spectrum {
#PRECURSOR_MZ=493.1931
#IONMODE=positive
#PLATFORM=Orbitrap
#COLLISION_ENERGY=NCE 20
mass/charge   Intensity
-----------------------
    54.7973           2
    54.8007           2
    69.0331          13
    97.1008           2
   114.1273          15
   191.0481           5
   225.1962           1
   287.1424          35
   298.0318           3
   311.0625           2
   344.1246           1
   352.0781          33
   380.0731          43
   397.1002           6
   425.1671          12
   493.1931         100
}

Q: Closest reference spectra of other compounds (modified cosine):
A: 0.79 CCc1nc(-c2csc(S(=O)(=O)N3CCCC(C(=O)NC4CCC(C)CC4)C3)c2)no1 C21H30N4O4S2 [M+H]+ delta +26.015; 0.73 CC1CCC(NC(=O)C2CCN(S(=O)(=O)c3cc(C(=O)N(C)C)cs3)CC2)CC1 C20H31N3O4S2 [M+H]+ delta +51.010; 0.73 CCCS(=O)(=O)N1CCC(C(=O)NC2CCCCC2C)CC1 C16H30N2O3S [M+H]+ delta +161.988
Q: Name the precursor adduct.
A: [M+H]+
Q: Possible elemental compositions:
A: C19H36F3N2O3PS2 (+0.2 ppm), C23H32N4O4S2 (-1.4 ppm), C25H33ClN2O4S (+1.8 ppm), C19H25F5N8S (+3.1 ppm), C22H31ClF2N2O6 (+4.0 ppm); 168 CHNOPSFCl formulas within 5 ppm
Q: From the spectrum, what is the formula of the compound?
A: C23H32N4O4S2
Q: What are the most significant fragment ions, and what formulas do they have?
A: 425.1671 C19H29N4O3S2+; 397.1002 C16H21N4O4S2+; 380.0731 C16H18N3O4S2+; 352.0781 C15H18N3O3S2+; 287.1424 C13H23N2O3S+; 191.0481 C6H11N2O3S+; 114.1273 C7H16N+; 69.0331 C4H5O+
Q: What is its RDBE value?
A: 10
Q: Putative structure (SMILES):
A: Cc1sc(-c2noc(C3CC3)n2)cc1S(=O)(=O)N1CCC(C(=O)NC2CCC(C)CC2)CC1
